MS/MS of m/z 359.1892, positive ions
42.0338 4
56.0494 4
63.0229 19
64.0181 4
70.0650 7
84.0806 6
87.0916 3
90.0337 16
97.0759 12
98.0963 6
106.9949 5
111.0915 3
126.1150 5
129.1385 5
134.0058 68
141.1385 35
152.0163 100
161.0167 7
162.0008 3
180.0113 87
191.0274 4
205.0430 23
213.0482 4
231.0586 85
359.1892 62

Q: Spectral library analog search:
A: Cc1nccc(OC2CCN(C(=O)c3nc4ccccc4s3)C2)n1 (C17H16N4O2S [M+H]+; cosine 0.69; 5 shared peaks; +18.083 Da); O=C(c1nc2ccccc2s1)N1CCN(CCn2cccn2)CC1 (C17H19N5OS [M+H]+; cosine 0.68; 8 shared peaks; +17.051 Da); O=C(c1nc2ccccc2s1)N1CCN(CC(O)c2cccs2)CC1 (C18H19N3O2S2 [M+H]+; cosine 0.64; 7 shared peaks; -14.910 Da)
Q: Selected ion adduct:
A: [M+H]+
Q: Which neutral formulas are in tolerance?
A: C17H28FN2O3P (-0.7 ppm), C10H26N6O8 (+2.0 ppm), C19H26N4OS (-2.3 ppm), C12H31N4O4PS (+4.4 ppm); 28 CHNOPSFCl formulas within 5 ppm
Q: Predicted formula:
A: C19H26N4OS
Q: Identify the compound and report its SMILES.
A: CC(C)N1CCN(C2CCN(C(=O)c3nccc4ccsc34)C2)CC1
Q: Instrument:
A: Orbitrap ID-X, MSn scans merged into one pseudo-MS2
Q: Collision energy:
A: stepped or merged NCE 20/40/45/60
